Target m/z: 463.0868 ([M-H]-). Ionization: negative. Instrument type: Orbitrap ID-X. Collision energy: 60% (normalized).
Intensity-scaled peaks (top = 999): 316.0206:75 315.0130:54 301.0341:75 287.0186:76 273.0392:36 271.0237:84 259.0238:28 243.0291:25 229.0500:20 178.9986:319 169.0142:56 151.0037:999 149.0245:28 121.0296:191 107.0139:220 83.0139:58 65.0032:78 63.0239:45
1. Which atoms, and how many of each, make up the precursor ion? C21H19O12-
2. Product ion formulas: 271.0237 C14H7O6-, 151.0037 C7H3O4-, 121.0296 C7H5O2-, 107.0139 C6H3O2-, 65.0032 C4HO-
3. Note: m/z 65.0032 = C4HO-
4. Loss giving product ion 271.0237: C7H12O6
5. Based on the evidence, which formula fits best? C21H20O12
6. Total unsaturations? 12
7. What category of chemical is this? Flavonoids / Flavonoid glycosides
8. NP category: Shikimates and Phenylpropanoids / Flavonoids
9. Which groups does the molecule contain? phenol; alcohol; glycoside; benzene ring
10. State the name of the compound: quercetin-3'-glucoside
11. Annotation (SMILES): O=c1c(O)c(-c2ccc(O)c(OC3OC(CO)C(O)C(O)C3O)c2)oc2cc(O)cc(O)c12
